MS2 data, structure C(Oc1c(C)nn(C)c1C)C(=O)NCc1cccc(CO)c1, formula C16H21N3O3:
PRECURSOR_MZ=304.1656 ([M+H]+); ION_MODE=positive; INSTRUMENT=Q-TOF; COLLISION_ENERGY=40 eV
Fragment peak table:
strong (>30%): 125.0713 [C6H9N2O+] 121.0651 [C8H9O+] 105.0702 [C8H9+]
medium (5-30%): 139.0871 [C7H11N2O+] 127.0871 [C6H11N2O+] 109.0766 [C6H9N2+] 104.0620 [C8H8+] 103.0547 [C8H7+] 97.0766 [C5H9N2+] 91.0545 [C7H7+] 79.0549 [C6H7+] 77.0389 [C6H5+]
Ion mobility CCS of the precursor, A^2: 160.2
